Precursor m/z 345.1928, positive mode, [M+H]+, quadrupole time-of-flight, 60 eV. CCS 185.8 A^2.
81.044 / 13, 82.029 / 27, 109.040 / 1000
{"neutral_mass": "344.1848", "candidate_formulas": "C11H30ClN6O2P (-0.3 ppm), C18H24N4O3 (+2.0 ppm), C9H29N8O2PS (-4.8 ppm); 43 CHNOPSFCl formulas within 10 ppm", "formula": "C18H24N4O3", "fragments": "109.040 C5H5N2O+", "smiles": "CC(C)C(C)NC(=O)COc1ccc(NC(=O)c2cnn(C)c2)cc1"}
